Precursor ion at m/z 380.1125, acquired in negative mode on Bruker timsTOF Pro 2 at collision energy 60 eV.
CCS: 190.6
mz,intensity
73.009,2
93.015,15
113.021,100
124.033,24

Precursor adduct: [M-H]-
Molecular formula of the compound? C19H18F3NO4
Rings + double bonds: 10
Best-matching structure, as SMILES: COc1ccc(CC(=O)N(CCC(=O)O)Cc2ccc(F)c(F)c2)cc1F
